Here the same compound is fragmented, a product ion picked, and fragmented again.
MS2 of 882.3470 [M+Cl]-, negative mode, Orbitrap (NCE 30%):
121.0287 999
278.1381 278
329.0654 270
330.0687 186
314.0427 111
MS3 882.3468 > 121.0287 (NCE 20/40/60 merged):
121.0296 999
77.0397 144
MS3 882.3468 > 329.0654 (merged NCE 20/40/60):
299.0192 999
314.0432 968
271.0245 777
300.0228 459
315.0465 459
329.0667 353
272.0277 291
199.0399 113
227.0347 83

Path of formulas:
C46H57ClNO14- -(C39H52ClNO12)-> C7H5O2-
1. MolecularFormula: C46H57NO14
2. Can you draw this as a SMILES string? CCCCCC(=O)NC(c1ccccc1)C(O)C(=O)OC1CC2(O)C(OC(=O)c3ccccc3)C3C4(OC(C)=O)COC4CC(O)C3(C)C(=O)C(OC(C)=O)C(=C1C)C2(C)C
3. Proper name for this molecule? Taxol C
